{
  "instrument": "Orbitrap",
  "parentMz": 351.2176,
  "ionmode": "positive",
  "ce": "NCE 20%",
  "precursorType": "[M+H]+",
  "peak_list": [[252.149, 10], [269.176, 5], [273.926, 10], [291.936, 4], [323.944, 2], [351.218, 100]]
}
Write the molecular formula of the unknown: C21H26N4O. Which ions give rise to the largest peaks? 269.176 C16H21N4+; 252.149 C16H18N3+. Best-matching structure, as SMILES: Cc1ccccc1Nc1nccc(C2CCCN(C(=O)C3CCC3)C2)n1.
